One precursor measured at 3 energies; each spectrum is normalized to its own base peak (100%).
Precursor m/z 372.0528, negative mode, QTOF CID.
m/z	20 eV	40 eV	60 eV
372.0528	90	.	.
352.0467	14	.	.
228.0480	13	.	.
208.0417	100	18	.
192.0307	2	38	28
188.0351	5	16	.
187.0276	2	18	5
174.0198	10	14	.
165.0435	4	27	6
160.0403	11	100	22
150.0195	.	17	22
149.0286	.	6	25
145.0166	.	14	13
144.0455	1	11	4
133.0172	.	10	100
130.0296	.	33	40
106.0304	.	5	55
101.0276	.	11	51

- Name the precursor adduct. [M-H]-
- What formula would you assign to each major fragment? 352.0467 C16H12F2NO4S-, 228.0480 C10H8F2NO3-, 208.0417 C10H7FNO3-, 192.0307 C9H6NO4-, 187.0276 C10H5NO3-, 174.0198 C9H4NO3-, 165.0435 C8H7NO3-, 160.0403 C9H6NO2-
- Formula: C16H14F3NO4S
- SMILES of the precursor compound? COC(=O)c1ccc(NC(=O)Cc2ccsc2)c(OCC(F)(F)F)c1
- Best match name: methyl 4-[2-(thiophen-3-yl)acetamido]-3-(2,2,2-trifluoroethoxy)benzoate
